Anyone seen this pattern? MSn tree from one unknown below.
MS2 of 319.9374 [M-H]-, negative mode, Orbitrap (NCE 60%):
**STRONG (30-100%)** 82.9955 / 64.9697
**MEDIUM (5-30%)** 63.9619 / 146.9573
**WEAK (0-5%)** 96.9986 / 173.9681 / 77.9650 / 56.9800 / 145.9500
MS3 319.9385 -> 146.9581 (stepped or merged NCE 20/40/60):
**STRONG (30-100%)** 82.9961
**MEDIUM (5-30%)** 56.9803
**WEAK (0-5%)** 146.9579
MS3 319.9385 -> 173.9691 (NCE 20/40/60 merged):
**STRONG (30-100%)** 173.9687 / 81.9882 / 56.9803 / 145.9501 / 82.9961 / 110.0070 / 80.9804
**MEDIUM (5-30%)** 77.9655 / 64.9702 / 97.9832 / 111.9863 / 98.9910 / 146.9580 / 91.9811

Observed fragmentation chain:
C11H8Cl2NO2S2- -(C7H5Cl2N)-> C4H3O2S2-
C11H8Cl2NO2S2- -(C6H4Cl2)-> C5H4NO2S2-
- Proposed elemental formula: C11H9Cl2NO2S2
- Report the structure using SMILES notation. O=S(=O)(NCc1ccc(Cl)cc1Cl)c1cccs1
